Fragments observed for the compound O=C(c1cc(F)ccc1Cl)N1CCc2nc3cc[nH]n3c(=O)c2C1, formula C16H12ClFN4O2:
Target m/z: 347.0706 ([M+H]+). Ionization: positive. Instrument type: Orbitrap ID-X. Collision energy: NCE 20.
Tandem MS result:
156.9850:9[C7H3ClFO+] 162.0660:5[C8H8N3O+] 174.0116:4[C7H6ClFNO+] 174.0662:100[C9H8N3O+] 347.0703:93[C16H13ClFN4O2+]
